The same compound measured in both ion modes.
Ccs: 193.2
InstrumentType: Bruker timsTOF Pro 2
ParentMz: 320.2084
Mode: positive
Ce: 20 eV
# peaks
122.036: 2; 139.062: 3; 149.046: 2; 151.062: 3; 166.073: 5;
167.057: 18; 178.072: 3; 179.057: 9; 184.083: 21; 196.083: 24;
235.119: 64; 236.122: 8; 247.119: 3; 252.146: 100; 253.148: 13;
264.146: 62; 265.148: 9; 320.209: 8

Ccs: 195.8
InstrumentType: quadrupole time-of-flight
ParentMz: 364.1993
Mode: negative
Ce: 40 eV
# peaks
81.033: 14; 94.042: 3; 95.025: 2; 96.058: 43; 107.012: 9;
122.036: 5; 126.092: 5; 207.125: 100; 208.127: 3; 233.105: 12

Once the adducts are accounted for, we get 319.2011 from 320.2084 as [M+H]+, 319.2011 from 364.1993 as [M+HCOO]-.
Formula	C16H25N5O2
Fragments	from the [M+HCOO]- precursor, 233.105 C11H13N4O2-, 207.125 C10H15N4O-, 122.036 C5H4N3O-, 96.058 C4H6N3-, 81.033 C5H5O-
Smiles	n1(CC(=O)NC2CCCC2)cc(NC(=O)NCC=C(C)C)cn1
Name	N-cyclopentyl-2-(4-{[(3-methylbut-2-en-1-yl)carbamoyl]amino}-1H-pyrazol-1-yl)acetamide
